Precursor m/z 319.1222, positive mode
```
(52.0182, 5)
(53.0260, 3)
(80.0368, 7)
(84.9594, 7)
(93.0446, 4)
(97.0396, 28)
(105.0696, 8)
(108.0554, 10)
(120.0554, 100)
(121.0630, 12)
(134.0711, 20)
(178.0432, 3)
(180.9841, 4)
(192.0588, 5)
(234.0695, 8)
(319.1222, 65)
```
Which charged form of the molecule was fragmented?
[M+H]+
Best-fit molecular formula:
C15H18N4O2S
Tentative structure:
Cc1ccc(C)c(S(=O)(=O)N2CC(Nc3ncccn3)C2)c1
Which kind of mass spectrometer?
Orbitrap ID-X, MSn scans merged into one pseudo-MS2
Which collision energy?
merged NCE 20/40/45/60
